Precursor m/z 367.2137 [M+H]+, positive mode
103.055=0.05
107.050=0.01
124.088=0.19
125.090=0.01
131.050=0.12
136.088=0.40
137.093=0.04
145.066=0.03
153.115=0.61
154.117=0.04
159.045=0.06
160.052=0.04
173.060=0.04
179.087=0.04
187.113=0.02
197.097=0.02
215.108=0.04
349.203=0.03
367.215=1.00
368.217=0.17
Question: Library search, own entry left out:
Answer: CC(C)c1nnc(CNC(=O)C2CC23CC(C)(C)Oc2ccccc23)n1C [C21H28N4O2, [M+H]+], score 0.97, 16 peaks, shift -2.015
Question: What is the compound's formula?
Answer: C21H26N4O2
Question: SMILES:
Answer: CC1(C)CC2(CC2C(=O)NCc2nnc3n2CCCC3)c2ccccc2O1
Question: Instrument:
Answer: Bruker timsTOF Pro 2
Question: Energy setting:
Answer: 20/40/60 eV combined
Question: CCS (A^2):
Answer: 194.5
